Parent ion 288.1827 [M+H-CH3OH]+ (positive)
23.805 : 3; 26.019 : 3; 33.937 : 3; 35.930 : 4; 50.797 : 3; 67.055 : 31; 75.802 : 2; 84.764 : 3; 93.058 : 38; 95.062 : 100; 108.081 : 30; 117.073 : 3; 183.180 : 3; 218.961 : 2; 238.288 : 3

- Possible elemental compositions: C16H25N5O2 (+2.5 ppm), C15H30ClN3O2 (-3.2 ppm), C11H23F2N9 (-8.8 ppm); 11 CHNOPSFCl formulas within 10 ppm
- Molecular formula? C16H25N5O2
- Annotate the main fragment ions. 108.081 C7H10N+; 95.062 C5H7N2+; 93.058 C6H7N+; 67.055 C5H7+
- Unsaturation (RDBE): 7
- Proposed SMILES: COCn1ncc(C)c1CNC1CC(Cn2cccn2)CC1O
- Instrument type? Bruker timsTOF Pro 2
- Collision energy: 40 eV
- CCS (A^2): 164.6
